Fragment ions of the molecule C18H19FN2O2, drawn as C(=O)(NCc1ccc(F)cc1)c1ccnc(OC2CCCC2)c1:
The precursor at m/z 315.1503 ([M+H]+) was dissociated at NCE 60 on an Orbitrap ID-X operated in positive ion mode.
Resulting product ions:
| M/Z | rel_int |
| --- | --- |
| 95.0361 | 0.06 |
| 96.0438 | 0.62 |
| 109.0442 | 1.00 |
| 122.0231 | 0.10 |
| 124.0388 | 0.06 |
| 124.0551 | 0.15 |
| 151.0496 | 0.17 |
| 247.0873 | 0.38 |
